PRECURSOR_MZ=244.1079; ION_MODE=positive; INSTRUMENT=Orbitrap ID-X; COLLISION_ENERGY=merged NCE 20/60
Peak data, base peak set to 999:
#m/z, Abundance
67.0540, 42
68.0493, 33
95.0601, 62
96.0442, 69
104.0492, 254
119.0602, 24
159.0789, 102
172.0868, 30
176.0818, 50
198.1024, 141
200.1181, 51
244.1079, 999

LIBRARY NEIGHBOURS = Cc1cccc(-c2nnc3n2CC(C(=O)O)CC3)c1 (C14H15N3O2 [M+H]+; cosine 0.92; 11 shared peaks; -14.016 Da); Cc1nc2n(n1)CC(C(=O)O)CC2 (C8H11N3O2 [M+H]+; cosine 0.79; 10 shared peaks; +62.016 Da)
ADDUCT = [M+H]+
NEUTRAL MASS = 243.1008
FORMULA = C13H13N3O2
FRAGMENTS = 200.1181 C12H14N3+; 198.1024 C12H12N3+; 172.0868 C10H10N3+; 159.0789 C9H9N3+; 67.0540 C5H7+
GROUPS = carboxylic acid, benzene ring
SMILES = c1ccccc1-c1nnc2n1CC(C(=O)O)CC2
